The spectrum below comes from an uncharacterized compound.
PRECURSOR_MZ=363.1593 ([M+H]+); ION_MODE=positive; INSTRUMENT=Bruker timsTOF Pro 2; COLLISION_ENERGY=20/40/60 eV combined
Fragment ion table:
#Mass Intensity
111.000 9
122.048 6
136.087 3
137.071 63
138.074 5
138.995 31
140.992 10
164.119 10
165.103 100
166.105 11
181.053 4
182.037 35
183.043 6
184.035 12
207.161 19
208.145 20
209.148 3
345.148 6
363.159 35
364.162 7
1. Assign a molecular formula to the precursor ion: C18H24ClN4O2+
2. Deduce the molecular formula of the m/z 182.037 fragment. C9H9ClNO+
3. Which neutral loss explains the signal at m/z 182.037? C9H15N3O
4. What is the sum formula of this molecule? C18H23ClN4O2
5. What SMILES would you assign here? CCn1nc(C(C)C)cc1C(=O)NCCNC(=O)c1ccccc1Cl
